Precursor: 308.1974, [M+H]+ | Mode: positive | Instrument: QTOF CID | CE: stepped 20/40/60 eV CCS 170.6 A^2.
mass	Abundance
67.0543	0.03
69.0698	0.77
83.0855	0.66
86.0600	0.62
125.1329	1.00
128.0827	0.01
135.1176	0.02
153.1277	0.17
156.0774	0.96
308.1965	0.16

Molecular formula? C16H25N3O3. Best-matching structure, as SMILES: CCC(CC1CCCC1)C(=O)N1CCOCC1c1ncon1.
